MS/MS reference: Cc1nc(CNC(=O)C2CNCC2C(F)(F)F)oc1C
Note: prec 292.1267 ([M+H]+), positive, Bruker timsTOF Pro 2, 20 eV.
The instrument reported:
110.060 564,
127.087 77,
138.053 31,
139.087 217,
166.048 220,
183.075 36,
263.100 59,
274.117 70,
292.127 999
CCS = 161.9
